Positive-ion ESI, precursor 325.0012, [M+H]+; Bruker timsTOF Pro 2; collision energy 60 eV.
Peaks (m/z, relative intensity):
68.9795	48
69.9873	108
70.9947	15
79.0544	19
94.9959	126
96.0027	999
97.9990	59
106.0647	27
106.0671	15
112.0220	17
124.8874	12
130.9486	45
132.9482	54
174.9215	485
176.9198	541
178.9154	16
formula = C13H13BrN2OS
smiles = NC(=O)C(NCc1csc(Br)c1)c1ccccc1
